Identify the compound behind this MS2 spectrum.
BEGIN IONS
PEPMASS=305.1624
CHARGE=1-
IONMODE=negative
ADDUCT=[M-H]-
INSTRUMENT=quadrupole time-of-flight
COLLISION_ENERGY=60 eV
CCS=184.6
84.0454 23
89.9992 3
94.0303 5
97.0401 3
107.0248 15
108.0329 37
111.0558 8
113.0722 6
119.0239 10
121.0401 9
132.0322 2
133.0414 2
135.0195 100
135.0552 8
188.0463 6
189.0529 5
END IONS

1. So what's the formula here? C15H22N4O3
2. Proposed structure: CC(C)COc1ccc(NC(=O)N2CCNC(=O)C2C)cn1
